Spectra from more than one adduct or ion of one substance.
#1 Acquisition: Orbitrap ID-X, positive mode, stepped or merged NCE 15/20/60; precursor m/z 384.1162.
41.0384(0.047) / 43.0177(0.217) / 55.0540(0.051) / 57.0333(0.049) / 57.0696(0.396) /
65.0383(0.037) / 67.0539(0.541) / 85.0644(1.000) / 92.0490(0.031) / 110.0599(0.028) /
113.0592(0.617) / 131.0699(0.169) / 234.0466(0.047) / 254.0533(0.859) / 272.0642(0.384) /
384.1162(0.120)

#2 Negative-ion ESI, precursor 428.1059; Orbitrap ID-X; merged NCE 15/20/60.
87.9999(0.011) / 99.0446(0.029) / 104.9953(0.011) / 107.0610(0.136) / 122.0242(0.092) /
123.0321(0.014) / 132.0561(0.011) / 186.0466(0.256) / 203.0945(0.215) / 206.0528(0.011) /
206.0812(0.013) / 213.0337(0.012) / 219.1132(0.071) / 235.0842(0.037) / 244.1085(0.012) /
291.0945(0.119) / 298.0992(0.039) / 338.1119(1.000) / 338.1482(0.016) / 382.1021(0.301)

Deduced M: 383.1089 from 384.1162 as [M+H]+; 383.1077 from 428.1059 as [M+HCOO]-.
Formula	C17H16F3N3O4
Fragments	from the [M+HCOO]- precursor, 382.1021 C17H15F3N3O4-, 338.1119 C16H15F3N3O2-, 298.0992 C16H13FN3O2-, 203.0945 C12H13NO2-
Smiles	O=C(O)c1cnn(-c2cccc(NC(=O)C3CCCOC3)c2)c1C(F)(F)F
